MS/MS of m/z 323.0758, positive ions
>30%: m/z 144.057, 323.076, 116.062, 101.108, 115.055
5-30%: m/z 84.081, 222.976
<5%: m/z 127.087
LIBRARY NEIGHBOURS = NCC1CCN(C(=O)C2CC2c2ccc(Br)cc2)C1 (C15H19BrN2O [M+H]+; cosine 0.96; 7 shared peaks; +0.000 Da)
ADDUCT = [M+H]+
NEUTRAL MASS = 322.0681
FORMULA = C15H19BrN2O
SMILES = NCC1CCN(C(=O)C2CC2c2cccc(Br)c2)C1
INSTRUMENT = Bruker timsTOF Pro 2
COLLISION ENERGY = stepped 20/40/60 eV
CCS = 175.6
